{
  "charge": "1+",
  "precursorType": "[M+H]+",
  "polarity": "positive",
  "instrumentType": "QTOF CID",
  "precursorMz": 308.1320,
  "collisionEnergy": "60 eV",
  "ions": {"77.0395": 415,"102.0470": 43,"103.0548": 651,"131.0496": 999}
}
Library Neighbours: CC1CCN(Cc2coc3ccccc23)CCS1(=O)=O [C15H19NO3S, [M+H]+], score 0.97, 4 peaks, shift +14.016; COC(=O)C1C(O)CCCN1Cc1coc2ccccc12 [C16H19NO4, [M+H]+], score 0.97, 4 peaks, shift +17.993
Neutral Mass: 307.1242
Formula: C16H21NO3S
Diagnostic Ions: 77.0395 = phenyl
Smiles: c1ccc2c(CN3CCC(S(=O)(=O)CC)CC3)coc2c1
